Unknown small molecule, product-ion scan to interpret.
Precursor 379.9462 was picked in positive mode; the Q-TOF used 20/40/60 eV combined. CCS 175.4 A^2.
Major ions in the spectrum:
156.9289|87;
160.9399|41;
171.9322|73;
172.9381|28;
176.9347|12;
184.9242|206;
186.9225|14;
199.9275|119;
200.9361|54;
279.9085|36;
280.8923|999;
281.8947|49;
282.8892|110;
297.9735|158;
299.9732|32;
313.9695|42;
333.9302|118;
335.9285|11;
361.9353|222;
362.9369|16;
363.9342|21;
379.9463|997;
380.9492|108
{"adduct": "[M+H]+", "precursor_ion": "C9H8BrFN5O4S+", "fragments": "361.9353 C9H6BrFN5O3S+; 280.8923 C7H3BrFO4S+; 171.9322 C6H2BrF+", "formula": "C9H7BrFN5O4S", "groups": "carboxylic acid; aniline nitrogen; sulfonamide; benzene ring; aryl fluoride; aryl bromide", "name": "5-bromo-2-fluoro-3-[(2-methyl-2H-1,2,3,4-tetrazol-5-yl)sulfamoyl]benzoic acid", "smiles": "Cn1nnc(NS(=O)(=O)c2cc(Br)cc(C(=O)O)c2F)n1"}
